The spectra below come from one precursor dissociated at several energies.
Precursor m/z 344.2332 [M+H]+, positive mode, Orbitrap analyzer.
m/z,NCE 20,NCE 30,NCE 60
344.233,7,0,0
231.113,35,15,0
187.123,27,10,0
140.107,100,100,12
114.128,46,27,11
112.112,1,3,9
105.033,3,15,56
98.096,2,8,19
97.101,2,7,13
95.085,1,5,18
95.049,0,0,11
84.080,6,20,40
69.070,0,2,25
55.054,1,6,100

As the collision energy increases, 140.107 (C8H14NO+) gives way to 55.054 (C4H7+) as the dominant ion.
formula: C20H29N3O2
smiles: CC(C)C1CCCN1C(=O)NC1CCN(C(=O)c2ccccc2)CC1
name: N-(1-benzoylpiperidin-4-yl)-2-(propan-2-yl)pyrrolidine-1-carboxamide
